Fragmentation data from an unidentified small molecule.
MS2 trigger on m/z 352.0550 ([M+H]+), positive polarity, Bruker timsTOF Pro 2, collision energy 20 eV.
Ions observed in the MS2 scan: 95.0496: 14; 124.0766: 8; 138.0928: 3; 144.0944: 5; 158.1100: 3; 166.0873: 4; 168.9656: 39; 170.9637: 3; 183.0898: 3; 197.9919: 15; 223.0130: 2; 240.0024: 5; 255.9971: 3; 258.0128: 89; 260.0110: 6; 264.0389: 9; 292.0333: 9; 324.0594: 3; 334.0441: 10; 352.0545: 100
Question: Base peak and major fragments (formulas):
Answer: 258.0128 C10H13BrNO2+; 197.9919 C8H9BrN+; 168.9656 C7H6Br+
Question: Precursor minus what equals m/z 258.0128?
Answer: C6H6O
Question: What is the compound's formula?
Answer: C16H18BrNO3
Question: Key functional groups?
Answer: carboxylic acid; amide; benzene ring; aryl bromide
Question: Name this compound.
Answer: 3-{N-[(3-bromophenyl)methyl]-1-{spiro[2.2]pentan-1-yl}formamido}propanoic acid
Question: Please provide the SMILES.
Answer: O=C(O)CCN(Cc1cccc(Br)c1)C(=O)C1CC12CC2
